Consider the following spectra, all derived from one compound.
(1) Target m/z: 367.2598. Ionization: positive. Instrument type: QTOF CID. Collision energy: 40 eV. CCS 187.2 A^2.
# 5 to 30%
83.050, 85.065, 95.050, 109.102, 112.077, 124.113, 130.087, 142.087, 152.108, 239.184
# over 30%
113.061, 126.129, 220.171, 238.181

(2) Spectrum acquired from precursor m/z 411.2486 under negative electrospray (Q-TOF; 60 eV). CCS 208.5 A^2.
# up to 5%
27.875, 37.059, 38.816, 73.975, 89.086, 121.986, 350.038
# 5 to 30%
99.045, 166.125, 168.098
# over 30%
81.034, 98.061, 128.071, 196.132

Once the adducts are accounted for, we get 366.2525 from 367.2598 as [M+H]+, 366.2504 from 411.2486 as [M+HCOO]-.
{"formula": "C20H34N2O4", "fragments": "from the [M+H]+ precursor, 238.181 C14H24NO2+, 220.171 C14H22NO+, 152.108 C9H14NO+, 126.129 C8H16N+, 113.061 C6H9O2+", "smiles": "C1C(C)OCC1C(=O)NC(C)(C)C1CCN(C(=O)C2COC(C)C2)CC1"}
